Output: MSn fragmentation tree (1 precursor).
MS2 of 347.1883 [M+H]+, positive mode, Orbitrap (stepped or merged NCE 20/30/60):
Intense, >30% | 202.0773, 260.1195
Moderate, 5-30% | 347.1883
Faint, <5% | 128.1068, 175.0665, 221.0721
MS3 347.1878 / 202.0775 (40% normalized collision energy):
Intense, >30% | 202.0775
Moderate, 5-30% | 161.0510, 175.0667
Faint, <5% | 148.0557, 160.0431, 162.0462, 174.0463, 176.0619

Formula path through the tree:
C18H24FN4O2+, minus C7H15NO2 gives C11H9FN3+
formula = C18H23FN4O2
smiles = Cc1nc2cc(F)cc(C(=O)NC(C)CN3CCOCC3)c2nc1C
